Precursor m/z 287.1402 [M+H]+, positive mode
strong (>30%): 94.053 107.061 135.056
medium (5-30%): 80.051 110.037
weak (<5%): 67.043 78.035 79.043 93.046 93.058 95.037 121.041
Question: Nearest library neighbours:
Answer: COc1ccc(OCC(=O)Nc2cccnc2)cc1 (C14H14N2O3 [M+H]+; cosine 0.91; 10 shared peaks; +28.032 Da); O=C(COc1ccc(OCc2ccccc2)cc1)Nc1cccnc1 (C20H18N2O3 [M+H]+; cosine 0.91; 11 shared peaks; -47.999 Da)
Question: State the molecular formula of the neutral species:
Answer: C16H18N2O3
Question: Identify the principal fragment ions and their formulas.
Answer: 135.056 C7H7N2O+, 121.041 C6H5N2O+, 110.037 C6H6O2+, 107.061 C6H7N2+, 94.053 C5H6N2+, 93.046 C5H5N2+, 80.051 C5H6N+
Question: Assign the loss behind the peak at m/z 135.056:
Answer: C9H12O2
Question: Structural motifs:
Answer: amide; benzene ring; pyridine
Question: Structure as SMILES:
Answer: CCCOc1ccc(OCC(=O)Nc2cccnc2)cc1
Question: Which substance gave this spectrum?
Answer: 2-(4-propoxyphenoxy)-N-(pyridin-3-yl)acetamide
Question: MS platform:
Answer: Bruker timsTOF Pro 2
Question: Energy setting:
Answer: 60 eV
